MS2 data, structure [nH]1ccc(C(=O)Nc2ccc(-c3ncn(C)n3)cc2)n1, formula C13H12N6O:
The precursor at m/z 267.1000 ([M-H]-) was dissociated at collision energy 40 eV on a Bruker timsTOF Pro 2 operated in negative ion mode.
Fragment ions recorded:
67.031/0.20 [C3H3N2-]
117.046/0.02
118.066/0.03
130.052/0.02
131.051/0.06
158.060/1.00
169.077/0.03
182.060/0.33
197.082/0.16
CCS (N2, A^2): 168.3
